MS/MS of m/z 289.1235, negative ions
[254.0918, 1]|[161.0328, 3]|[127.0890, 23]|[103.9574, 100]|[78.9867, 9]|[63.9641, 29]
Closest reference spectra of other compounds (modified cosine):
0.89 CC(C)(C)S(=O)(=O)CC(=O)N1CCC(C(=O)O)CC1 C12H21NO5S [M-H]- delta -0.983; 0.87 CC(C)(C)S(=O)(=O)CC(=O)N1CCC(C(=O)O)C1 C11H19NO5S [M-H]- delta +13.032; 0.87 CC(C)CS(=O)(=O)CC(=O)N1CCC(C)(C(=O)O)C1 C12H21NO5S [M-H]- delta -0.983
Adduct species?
[M-H]-
Candidate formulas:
C12H22N2O4S (+2.6 ppm), C15H19ClN4 (+3.3 ppm), C13H15FN6O (+5.6 ppm), C14H23ClO4 (+7.9 ppm), C13H23O5P (+8.5 ppm); 27 CHNOPSFCl formulas within 10 ppm
Top-ranked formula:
C12H22N2O4S
Main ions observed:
127.0890 C6H11N2O-; 103.9574 C2O3S-; 78.9867 CH3O2S-; 63.9641 O2S-
Report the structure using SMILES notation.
CC(C)CS(=O)(=O)CC(=O)N1CCCC(C(N)=O)C1
MS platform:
Bruker timsTOF Pro 2
Energy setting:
60 eV
CCS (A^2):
168.6
